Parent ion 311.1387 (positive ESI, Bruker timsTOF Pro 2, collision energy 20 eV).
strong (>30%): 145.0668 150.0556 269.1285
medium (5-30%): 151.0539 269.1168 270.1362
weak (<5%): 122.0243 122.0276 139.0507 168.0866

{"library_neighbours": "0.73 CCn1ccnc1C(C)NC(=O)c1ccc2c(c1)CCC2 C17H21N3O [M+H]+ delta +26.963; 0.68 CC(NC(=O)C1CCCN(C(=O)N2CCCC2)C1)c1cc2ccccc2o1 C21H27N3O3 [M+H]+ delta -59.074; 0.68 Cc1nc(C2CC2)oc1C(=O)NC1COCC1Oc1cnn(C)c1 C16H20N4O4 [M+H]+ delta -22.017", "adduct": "[M+H-CH3OH]+", "formula": "C19H22N2O4", "rdbe": "10", "groups": "ester; amide; methoxy; benzene ring; pyridine", "smiles": "CCOc1ncccc1C(=O)NC(CC(=O)OC)c1ccc(C)cc1"}
